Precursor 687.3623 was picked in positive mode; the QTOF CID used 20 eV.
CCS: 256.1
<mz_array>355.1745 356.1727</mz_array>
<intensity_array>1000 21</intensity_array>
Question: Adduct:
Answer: [2M+Na]+
Question: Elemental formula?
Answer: C17H24N4O3
Question: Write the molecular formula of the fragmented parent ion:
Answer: C34H48N8NaO6+
Question: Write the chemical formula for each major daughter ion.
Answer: 355.1745 C17H24N4NaO3+
